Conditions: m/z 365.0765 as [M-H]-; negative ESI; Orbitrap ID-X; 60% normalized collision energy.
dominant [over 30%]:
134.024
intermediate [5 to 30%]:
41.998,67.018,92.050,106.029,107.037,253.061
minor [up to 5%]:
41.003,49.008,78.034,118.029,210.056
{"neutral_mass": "366.0852", "precursor_ion": "C19H13N2O6-", "fragments": "253.061 C14H9N2O3-; 134.024 C7H4NO2-; 118.029 C7H4NO-; 107.037 C6H5NO-; 106.029 C6H4NO-; 92.050 C6H6N-; 67.018 C4H3O-; 41.998 CNO-", "diagnostic_ions": "41.998 = cyanate", "formula": "C19H14N2O6", "rdbe": "14", "class": "Benzene and substituted derivatives / Anilides", "groups": "carboxylic acid, amide, phenol, benzene ring, furan", "smiles": "O=C(Nc1ccc(O)c(C(=O)O)c1)c1cccc(NC(=O)c2ccco2)c1"}
